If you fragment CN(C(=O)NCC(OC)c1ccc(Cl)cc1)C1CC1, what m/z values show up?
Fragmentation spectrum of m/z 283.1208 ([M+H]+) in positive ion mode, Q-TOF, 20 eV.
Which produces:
strong (>30%): 72.0805 [C4H10N+] 98.0605 [C5H8NO+] 251.0955 [C13H16ClN2O+]
medium (5-30%): 125.0140
weak (<5%): 253.0829
